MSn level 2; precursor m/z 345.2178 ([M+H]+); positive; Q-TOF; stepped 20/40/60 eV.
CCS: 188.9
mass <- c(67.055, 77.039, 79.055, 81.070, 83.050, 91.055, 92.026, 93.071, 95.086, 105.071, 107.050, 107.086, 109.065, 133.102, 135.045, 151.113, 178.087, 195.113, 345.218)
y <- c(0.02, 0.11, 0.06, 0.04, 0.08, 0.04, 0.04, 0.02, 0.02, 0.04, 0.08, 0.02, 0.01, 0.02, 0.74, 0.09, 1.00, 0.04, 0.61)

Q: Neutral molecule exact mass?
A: 344.2100
Q: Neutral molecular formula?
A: C20H28N2O3
Q: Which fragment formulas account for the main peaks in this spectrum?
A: 178.087 C10H12NO2+, 151.113 C10H15O+, 135.045 C8H7O2+, 107.050 C7H7O+, 83.050 C5H7O+, 81.070 C6H9+, 79.055 C6H7+, 77.039 C6H5+
Q: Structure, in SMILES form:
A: COc1ccc(C(=O)NCCNC2C3CCOC3C23CCCC3)cc1
